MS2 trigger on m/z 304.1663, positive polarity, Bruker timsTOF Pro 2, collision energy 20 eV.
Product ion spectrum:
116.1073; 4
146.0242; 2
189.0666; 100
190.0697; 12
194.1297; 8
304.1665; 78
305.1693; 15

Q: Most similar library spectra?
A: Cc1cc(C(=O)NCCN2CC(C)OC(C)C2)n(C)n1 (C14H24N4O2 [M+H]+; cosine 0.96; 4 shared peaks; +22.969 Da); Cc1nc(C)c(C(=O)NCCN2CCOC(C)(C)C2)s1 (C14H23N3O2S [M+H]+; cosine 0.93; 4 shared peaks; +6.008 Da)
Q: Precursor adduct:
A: [M+H]+
Q: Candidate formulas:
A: C16H21N3O3 (+2.4 ppm), C14H23F2N3S (+3.1 ppm), C13H25N3O3S (-8.7 ppm); 20 CHNOPSFCl formulas within 10 ppm
Q: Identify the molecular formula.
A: C16H21N3O3
Q: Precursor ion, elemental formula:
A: C16H22N3O3+
Q: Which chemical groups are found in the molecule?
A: alcohol, benzene ring, pyrimidine
Q: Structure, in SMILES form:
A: O=c1c2ccccc2nc(NCC2CCCCO2)n1CCO
